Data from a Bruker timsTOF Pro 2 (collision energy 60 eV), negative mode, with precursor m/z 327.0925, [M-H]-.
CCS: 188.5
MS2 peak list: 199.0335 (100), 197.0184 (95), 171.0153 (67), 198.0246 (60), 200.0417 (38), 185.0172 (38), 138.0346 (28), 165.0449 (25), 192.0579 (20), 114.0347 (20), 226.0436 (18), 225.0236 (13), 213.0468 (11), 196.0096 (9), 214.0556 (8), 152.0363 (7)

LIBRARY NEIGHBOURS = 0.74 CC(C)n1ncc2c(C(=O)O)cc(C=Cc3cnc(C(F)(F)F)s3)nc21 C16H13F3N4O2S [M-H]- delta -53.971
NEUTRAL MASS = 328.0994
CANDIDATE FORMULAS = C12H19ClF2N2O4 (-1.1 ppm), C16H16N4O2S (+1.2 ppm), C12H21FO7S (+1.8 ppm); 73 CHNOPSFCl formulas within 10 ppm
FORMULA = C16H16N4O2S
GROUPS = carboxylic acid, pyridine, pyrazole, thiazole
SMILES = CCC(C)n1ncc2c(C(=O)O)cc(C=Cc3cncs3)nc21
